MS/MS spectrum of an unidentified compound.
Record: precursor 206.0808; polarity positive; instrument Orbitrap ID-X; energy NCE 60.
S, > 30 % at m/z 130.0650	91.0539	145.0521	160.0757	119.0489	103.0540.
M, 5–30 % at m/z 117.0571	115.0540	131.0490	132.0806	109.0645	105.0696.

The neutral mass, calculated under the [M+H]+ assumption, is 206.0808 - 1.0073 = 205.0735 Da.
Candidate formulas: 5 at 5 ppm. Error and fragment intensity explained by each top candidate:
C9H13F2NS -0.7 ppm, 18%
C11H11NO3 -1.8 ppm, 100%
C5H12N5O2P +3.2 ppm, 62%
Flag: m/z 160.0757 has no C5H12N5O2P-derived formula; C11H11NO3 gives C10H10NO+.
Formula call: C11H11NO3 | -1.8 ppm | RDBE 7
Given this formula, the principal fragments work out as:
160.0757 C10H10NO+, loss of formic acid (or H2O + CO) (CH2O2)
145.0521 C9H7NO+, loss of C2H5O2
130.0650 C9H8N+, loss of C2H4O3
119.0489 C8H7O+, loss of C3H5NO2
91.0539 C7H7+, loss of C4H5NO3; benzyl/tropylium
Possible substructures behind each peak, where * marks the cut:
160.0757 *CN1CCc2ccccc2C1=O
145.0521 *N1CCc2ccccc2C1=O
119.0489 *Cc1ccccc1C(*)=O
91.0539 *Cc1ccccc1*
The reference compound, O=C(O)CN1CCc2ccccc2C1=O, has the formula C11H11NO3.
